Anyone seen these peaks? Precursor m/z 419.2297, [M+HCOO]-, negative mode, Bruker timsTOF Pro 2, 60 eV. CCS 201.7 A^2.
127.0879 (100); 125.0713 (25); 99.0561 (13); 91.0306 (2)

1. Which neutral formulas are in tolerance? C20H30N4O3 (-0.8 ppm), C15H30F4N4O2 (+2.7 ppm), C20H33ClF2N2 (+3.9 ppm), C17H33F3O5 (+9.3 ppm); 34 CHNOPSFCl formulas within 10 ppm
2. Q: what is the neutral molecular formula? C20H30N4O3
3. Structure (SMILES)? CNC(=O)C1CCCN1C(=O)NCC(c1cccc(OC)c1)N1CCCC1
